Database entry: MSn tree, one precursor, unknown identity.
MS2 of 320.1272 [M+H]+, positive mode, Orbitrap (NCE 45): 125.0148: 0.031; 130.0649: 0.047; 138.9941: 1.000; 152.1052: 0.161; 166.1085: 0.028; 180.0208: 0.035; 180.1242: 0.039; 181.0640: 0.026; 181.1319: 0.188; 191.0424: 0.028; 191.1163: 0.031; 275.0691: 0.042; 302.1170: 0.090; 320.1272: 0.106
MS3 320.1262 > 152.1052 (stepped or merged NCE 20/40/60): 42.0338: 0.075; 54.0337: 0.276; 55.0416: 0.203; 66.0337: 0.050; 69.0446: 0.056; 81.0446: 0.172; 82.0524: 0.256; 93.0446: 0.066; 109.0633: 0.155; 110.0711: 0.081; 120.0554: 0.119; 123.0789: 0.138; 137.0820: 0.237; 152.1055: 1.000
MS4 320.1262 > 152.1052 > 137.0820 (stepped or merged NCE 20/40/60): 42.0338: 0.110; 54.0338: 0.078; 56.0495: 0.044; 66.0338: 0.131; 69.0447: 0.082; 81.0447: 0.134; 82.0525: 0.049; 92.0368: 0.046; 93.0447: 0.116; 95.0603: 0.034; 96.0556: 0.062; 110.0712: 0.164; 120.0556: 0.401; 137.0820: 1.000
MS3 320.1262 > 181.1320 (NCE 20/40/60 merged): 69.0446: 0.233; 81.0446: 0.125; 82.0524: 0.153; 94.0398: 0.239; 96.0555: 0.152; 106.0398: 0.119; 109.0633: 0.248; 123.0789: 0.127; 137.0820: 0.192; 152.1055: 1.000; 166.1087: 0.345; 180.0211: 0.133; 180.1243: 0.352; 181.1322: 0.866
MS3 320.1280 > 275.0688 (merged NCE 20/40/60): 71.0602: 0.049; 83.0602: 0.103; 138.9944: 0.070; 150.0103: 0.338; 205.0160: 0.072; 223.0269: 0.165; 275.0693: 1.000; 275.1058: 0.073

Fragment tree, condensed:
C15H19ClN5O+ -(C8H7ClNO)-> C7H12N4+ -(CH3)-> C6H9N4+
C15H19ClN5O+ -(C7H4ClO)-> C8H15N5+
C15H19ClN5O+ -(C2H7N)-> C13H12ClN4O+
Q: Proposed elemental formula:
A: C15H18ClN5O
Q: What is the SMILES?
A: c1(NC(=O)c2ccccc2Cl)cnc(N(C)C)nc1N(C)C
